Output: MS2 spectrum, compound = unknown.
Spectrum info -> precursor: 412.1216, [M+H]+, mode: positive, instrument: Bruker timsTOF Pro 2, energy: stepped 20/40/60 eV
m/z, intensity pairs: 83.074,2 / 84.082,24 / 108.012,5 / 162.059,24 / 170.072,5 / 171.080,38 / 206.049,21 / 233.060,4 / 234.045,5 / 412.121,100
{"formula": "C17H22ClN5O3S", "smiles": "Cc1cc(C)n(-c2ccc(Cl)c(C(=O)NC3CCCN(S(C)(=O)=O)C3)n2)n1"}
